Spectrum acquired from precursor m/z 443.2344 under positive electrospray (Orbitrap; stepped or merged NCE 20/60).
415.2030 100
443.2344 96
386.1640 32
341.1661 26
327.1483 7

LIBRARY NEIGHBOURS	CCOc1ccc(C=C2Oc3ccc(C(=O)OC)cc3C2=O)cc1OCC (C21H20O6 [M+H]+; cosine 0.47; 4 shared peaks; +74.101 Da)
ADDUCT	[M+H]+
FORMULA	C28H30N2O3
CLASS	Organoheterocyclic compounds > Benzopyrans > 1-benzopyrans
GROUPS	ester; aniline nitrogen; benzene ring
NAME	RHODAMINE 6G
SMILES	CCN=c1cc2oc3cc(NCC)c(C)cc3c(-c3ccccc3C(=O)OCC)c-2cc1C
